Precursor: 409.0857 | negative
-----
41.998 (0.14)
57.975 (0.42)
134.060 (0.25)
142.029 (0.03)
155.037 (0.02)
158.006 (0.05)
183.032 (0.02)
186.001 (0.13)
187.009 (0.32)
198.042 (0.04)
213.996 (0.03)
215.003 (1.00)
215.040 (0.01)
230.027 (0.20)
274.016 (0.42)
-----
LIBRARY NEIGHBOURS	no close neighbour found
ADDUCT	[M-H]-
FORMULA	C21H18N2O5S
PRECURSOR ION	C21H17N2O5S-
FRAGMENTS	158.006 C9H4NS-; 57.975 CNS-; 41.998 CNO-
DIAGNOSTIC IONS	41.998 = cyanate
SMILES	COc1ccc(-c2ccc(C(=O)O)o2)c(NC(=S)NC(=O)c2ccccc2C)c1
INSTRUMENT	Orbitrap ID-X, MSn scans merged into one pseudo-MS2
COLLISION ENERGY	NCE 15/20/40/60 merged
